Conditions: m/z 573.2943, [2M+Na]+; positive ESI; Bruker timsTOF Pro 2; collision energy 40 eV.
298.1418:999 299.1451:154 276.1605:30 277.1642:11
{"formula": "C16H21NO3", "rdbe": "7"}
